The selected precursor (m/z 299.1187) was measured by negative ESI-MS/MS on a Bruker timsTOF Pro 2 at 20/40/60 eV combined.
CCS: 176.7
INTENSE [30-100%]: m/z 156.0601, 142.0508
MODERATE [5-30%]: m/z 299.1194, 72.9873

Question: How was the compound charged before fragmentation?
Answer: [M-H]-
Question: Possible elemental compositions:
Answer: C10H14F2N8O (+0.4 ppm), C12H20N4O3S (+1.2 ppm), C11H24O7S (+5.7 ppm), C19H21ClO (-7.1 ppm); 36 CHNOPSFCl formulas within 10 ppm
Question: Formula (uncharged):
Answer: C12H20N4O3S
Question: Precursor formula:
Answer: C12H19N4O3S-
Question: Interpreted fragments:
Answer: 156.0601 C6H10N3S-, 142.0508 C6H8NO3-
Question: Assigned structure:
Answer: C1CC(CO)(NC(=O)Nc2nnc(C(C)(C)C)s2)CO1
